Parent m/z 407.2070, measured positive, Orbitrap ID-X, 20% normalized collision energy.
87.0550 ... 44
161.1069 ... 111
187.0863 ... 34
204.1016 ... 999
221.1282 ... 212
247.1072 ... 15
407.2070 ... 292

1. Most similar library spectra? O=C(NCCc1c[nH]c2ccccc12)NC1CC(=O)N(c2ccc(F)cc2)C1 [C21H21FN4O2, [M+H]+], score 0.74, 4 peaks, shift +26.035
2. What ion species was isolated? [M+H]+
3. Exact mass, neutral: 406.2005
4. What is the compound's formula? C23H26N4O3
5. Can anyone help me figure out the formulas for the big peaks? 221.1282 C12H17N2O2+, 204.1016 C12H14NO2+, 187.0863 C11H11N2O+, 161.1069 C10H13N2+, 87.0550 C3H7N2O+
6. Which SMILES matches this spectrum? CCOc1ccc(N2CC(NC(=O)NCCn3ccc4ccccc43)CC2=O)cc1
